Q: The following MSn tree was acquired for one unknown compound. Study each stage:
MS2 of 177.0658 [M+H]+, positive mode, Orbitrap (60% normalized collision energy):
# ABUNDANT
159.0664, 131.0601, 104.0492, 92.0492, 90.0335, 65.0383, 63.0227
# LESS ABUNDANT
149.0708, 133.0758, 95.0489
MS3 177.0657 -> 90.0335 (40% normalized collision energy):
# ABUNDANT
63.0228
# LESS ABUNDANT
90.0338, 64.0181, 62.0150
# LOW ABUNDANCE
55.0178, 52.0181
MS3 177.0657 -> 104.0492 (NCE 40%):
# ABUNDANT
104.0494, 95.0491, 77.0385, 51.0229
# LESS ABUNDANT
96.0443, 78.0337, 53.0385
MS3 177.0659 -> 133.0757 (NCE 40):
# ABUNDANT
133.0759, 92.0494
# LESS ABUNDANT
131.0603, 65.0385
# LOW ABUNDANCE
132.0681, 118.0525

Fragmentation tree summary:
C9H9N2O2+ -(CO2)-> C8H9N2+
{"formula": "C9H8N2O2", "smiles": "Cn1cnc2cccc(C(=O)O)c21"}
